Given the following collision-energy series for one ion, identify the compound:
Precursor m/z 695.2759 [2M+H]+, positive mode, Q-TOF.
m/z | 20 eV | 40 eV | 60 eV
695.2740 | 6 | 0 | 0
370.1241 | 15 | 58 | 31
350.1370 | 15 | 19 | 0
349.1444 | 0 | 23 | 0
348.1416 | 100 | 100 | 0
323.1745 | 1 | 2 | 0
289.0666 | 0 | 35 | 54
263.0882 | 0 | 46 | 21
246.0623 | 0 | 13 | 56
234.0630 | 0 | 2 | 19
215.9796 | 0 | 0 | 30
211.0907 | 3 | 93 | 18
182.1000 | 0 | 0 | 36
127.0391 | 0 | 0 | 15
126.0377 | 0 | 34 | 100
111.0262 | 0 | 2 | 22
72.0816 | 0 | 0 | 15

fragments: 289.0666 C11H17N2O3S2+, 263.0882 C10H19N2O2S2+, 215.9796 C7H6NO3S2+, 211.0907 C10H15N2OS+, 126.0377 C6H8NS+, 111.0262 C6H7S+, 72.0816 C4H10N+
formula: C14H25N3O3S2
name: 1-{2-[5-(diethylsulfamoyl)thiophen-2-yl]ethyl}-3-(propan-2-yl)urea
smiles: CCN(CC)S(=O)(=O)c1ccc(CCNC(=O)NC(C)C)s1
